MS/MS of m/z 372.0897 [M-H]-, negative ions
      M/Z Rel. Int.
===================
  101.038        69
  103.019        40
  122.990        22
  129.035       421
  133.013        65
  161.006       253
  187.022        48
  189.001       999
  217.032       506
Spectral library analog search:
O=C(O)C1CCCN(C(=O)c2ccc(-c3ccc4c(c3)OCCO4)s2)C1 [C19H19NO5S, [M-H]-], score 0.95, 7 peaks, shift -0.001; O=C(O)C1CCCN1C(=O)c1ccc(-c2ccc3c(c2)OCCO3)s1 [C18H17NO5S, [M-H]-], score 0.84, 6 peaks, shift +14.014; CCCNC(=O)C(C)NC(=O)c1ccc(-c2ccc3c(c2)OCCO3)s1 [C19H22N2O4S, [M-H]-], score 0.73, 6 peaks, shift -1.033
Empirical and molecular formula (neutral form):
C19H19NO5S
Annotate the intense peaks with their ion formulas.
217.032 C12H9O2S-; 189.001 C10H5O2S-; 161.006 C9H5OS-
Which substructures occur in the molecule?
carboxylic acid; amide; benzene ring; pyrrolidine; thiophene
Molecule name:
1-[5-(2,3-dihydro-1,4-benzodioxin-6-yl)thiophene-2-carbonyl]-3-methylpyrrolidine-3-carboxylic acid
Structure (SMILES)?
CC1(C(=O)O)CCN(C(=O)c2ccc(-c3ccc4c(c3)OCCO4)s2)C1
Instrument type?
Bruker timsTOF Pro 2
CE:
60 eV
Collision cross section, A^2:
214.2
